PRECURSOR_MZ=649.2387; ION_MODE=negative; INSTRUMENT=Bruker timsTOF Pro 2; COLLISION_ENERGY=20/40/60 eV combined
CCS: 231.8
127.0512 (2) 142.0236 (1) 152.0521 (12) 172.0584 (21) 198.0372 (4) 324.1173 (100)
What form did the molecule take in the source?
[2M-H]-
Top-ranked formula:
C15H17F2N3O3
Anyone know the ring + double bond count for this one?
8
Groups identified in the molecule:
phenol, urea, benzene ring, aryl fluoride
Structure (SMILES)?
CCc1onc(C)c1NC(=O)NCCc1c(F)cc(O)cc1F
